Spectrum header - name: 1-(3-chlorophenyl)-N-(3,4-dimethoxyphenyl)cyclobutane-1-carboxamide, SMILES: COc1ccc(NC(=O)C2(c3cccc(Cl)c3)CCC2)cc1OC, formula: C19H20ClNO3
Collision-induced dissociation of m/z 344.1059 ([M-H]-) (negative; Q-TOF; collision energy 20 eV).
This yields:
LARGE (>30%): 165.0479 [C10H10Cl-] 344.1072 [C19H19ClNO3-]. MEDIUM (5-30%): 329.0831 [C18H16ClNO3-] 164.0354 [C8H6NO3-].
CCS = 189.3
